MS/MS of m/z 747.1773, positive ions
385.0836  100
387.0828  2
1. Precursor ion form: [2M+Na]+
2. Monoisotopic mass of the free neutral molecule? 362.0936
3. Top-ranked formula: C17H18N2O5S
4. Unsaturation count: 10
5. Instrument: Bruker timsTOF Pro 2
6. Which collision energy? 40 eV
7. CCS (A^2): 256.9
